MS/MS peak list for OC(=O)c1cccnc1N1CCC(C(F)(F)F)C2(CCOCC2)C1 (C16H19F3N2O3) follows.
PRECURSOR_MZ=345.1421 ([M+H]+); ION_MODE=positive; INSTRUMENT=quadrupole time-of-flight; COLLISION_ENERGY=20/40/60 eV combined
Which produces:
78.0343 <3> [C5H4N+]  91.0542 <2> [C7H7+]  93.0446 <2> [C5H5N2+]  106.0291 <4> [C6H4NO+]  109.0452 <3>
115.0358 <5> [C6H5F2+]  121.0403 <6>  123.0562 <6>  127.0359 <3> [C7H5F2+]  133.0404 <6>
135.0422 <5> [C6H6F3+]  135.0562 <3>  141.0516 <3> [C8H7F2+]  147.0519 <5>  149.0577 <2> [C7H8F3+]
177.0891 <3> [C9H12F3+]  285.1234 <3> [C16H17N2O3+]  287.1188 <3> [C16H16FN2O2+]  327.1314 <10> [C16H18F3N2O2+]  345.1425 <100> [C16H20F3N2O3+]
Collision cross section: 168.2
